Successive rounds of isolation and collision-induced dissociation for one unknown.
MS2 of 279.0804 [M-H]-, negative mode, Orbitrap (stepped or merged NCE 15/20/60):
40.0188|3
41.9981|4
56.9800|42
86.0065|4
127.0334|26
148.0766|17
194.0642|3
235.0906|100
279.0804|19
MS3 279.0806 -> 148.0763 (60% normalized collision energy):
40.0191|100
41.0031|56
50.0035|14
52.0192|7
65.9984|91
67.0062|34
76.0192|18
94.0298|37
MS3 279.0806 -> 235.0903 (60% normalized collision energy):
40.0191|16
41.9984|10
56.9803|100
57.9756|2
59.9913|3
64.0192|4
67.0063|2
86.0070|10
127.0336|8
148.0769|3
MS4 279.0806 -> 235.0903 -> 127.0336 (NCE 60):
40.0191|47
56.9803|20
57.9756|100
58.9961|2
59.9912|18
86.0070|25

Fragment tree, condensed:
C13H15N2O3S- -(CO2)-> C12H15N2OS- -(C7H8O)-> C5H7N2S-
- What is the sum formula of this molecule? C13H16N2O3S
- In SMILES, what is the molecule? O=C(O)c1csc(CCNC(=O)C2CC=CCC2)n1
